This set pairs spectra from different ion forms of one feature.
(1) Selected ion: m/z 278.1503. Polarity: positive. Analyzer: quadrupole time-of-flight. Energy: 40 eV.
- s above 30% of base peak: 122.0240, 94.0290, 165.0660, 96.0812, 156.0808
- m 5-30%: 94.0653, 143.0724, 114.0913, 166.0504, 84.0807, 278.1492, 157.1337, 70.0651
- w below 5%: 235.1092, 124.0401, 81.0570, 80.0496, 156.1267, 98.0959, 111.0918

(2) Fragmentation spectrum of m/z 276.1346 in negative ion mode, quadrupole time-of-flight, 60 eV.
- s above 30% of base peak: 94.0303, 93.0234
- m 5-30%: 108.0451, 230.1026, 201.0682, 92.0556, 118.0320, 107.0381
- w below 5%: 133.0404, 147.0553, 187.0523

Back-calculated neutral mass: 277.1430 from 278.1503 as [M+H]+; 277.1419 from 276.1346 as [M-H]-.
{"formula": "C14H19N3O3", "fragments": "from the [M-H]- precursor, 201.0682 C11H9N2O2-; 108.0451 C6H6NO-; 107.0381 C6H5NO-; 94.0303 C5H4NO-; 93.0234 C5H3NO-", "smiles": "CN1CCC2OCCN(C(=O)c3cncc(O)c3)C2C1"}
